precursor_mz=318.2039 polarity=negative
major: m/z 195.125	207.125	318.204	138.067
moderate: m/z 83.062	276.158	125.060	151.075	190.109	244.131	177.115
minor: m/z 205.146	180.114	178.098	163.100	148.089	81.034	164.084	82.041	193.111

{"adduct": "[M-H]-", "candidate_formulas": "C20H27F2N (+0.1 ppm), C15H25N7O (-2.8 ppm), C17H34ClNS (+3.5 ppm); 13 CHNOPSFCl formulas within 10 ppm", "formula": "C15H25N7O", "fragments": "276.158 C12H18N7O-, 244.131 C11H14N7-, 207.125 C10H15N4O-, 205.146 C11H17N4-, 195.125 C9H15N4O-, 180.114 C9H14N3O-, 177.115 C9H13N4-, 138.067 C6H8N3O-", "neutral_losses": "C3H6 (propene) to 276.158", "groups": "methoxy; tertiary amine; piperidine", "smiles": "COCc1n[nH]c(C2CCCCN2Cc2ncnn2C(C)C)n1", "instrument": "Bruker timsTOF Pro 2", "collision_energy": "40 eV", "ccs": "187.1"}
